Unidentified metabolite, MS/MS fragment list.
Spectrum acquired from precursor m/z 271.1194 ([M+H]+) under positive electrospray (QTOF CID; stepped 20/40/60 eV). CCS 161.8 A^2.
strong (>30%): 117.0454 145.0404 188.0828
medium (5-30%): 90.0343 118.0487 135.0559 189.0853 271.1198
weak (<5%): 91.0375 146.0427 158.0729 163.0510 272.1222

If [M+H]+ is correct, the neutral compound is 271.1194 - 1.0073 = 270.1121 Da.
Candidates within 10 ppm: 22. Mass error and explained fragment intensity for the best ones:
C6H16ClFN8O +0.6 ppm, 82%
C14H14N4O2 +1.7 ppm, 94%
C9H15ClN8 +4.8 ppm, 76%
Formula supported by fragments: C14H14N4O2, +1.7 ppm, RDBE 10.
MS2 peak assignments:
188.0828 C10H10N3O+, loss of C4H5NO
145.0404 C8H5N2O+, loss of C6H10N2O
135.0559 C7H7N2O+, loss of C7H8N2O
117.0454 C7H5N2+, loss of C7H10N2O2
90.0343 C6H4N+, loss of C8H11N3O2
Candidate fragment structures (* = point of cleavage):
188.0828 *CN(C)C(=O)c1ccc(C#N)c(C)n1
145.0404 *C(=O)c1ccc(C#N)c(C)n1
117.0454 *c1ccc(C#N)c(C)n1
90.0343 *c1ccc(*)c(C)n1
Identified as Cc1cc(CN(C)C(=O)c2ccc(C#N)c(C)n2)no1 (molecular formula C14H14N4O2).
